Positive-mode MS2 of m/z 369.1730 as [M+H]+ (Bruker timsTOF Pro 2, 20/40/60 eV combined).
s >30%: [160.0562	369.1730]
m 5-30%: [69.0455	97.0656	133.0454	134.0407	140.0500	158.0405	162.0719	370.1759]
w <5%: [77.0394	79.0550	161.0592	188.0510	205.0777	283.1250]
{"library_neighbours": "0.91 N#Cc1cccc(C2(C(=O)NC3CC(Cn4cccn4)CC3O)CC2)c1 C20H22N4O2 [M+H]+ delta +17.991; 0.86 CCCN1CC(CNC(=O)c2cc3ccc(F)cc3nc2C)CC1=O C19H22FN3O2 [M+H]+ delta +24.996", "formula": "C20H21FN4O2", "smiles": "N#Cc1cc(F)cc(C2(C(=O)NC3CC(Cn4ccnc4)CC3O)CC2)c1"}
